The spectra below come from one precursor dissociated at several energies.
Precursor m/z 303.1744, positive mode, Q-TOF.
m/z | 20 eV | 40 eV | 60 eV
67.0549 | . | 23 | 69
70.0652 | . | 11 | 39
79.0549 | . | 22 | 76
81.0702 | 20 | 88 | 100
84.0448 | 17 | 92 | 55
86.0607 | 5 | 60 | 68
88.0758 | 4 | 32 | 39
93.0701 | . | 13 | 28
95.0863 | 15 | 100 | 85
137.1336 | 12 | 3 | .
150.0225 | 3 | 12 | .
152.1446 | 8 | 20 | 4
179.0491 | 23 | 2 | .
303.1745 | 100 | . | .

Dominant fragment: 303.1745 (C14H27N2O3S+) at low energy, 81.0702 (C6H9+) at high energy.
{"adduct": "[M+H]+", "fragments": "152.1446 C10H18N+, 150.0225 C4H8NO3S+, 137.1336 C10H17+, 95.0863 C7H11+, 93.0701 C7H9+, 88.0758 C4H10NO+, 86.0607 C4H8NO+, 84.0448 C4H6NO+", "formula": "C14H26N2O3S", "smiles": "O=S(=O)(N1CCOCC1)N1CCCC1C1CCCCC1"}
